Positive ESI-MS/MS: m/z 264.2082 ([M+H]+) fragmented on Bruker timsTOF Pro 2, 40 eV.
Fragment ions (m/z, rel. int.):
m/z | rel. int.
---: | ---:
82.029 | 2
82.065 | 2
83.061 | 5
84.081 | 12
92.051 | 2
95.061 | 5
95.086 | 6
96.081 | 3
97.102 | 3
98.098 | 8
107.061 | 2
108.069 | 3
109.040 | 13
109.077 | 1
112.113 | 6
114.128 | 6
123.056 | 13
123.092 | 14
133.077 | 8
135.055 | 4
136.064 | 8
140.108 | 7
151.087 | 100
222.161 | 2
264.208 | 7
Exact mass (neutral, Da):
263.1998
Ion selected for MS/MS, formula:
C15H26N3O+
Main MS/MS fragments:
151.087 C8H11N2O+; 140.108 C8H14NO+; 136.064 C7H8N2O+; 133.077 C8H9N2+; 123.092 C7H11N2+; 109.040 C5H5N2O+; 98.098 C6H12N+; 84.081 C5H10N+
The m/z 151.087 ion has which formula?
C8H11N2O+
Product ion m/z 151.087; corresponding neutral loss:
C7H15N
Which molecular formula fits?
C15H25N3O
How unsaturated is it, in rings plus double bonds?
5
Notes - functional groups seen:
amide, pyrazole
What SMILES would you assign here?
Cc1n[nH]c(C(C)C)c1C(=O)N1CCCC(C)CC1
